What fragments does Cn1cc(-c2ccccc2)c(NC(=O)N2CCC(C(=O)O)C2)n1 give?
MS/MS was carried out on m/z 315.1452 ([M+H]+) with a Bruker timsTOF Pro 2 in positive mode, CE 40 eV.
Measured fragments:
98.0605:100 200.0825:73 70.0653:33 116.0712:25 182.0717:20 157.0761:12 130.0655:11 158.0603:7 132.0807:5 121.0652:5 155.0611:5 69.0337:5 185.0582:5 132.0452:4 117.0572:4 183.0562:3 86.0600:3 68.0495:3 167.0483:3 142.0517:2
Collision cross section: 175.6
